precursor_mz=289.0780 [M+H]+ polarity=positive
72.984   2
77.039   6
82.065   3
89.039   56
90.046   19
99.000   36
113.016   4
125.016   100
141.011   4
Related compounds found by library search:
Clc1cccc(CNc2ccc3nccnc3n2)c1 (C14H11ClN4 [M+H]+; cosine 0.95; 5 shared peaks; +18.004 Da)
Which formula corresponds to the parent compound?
C12H17ClN2O2S
What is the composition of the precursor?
C12H18ClN2O2S+
Q: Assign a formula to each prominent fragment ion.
125.016 C7H6Cl+; 90.046 C7H6+; 89.039 C7H5+
What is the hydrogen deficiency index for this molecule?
5
Which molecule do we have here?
1-(2-chloro-4-methylbenzenesulfonyl)piperidin-4-amine
Can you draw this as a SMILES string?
Cc1ccc(S(=O)(=O)N2CCC(N)CC2)c(Cl)c1
Which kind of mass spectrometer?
Bruker timsTOF Pro 2
CE:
60 eV
Collision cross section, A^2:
164.2
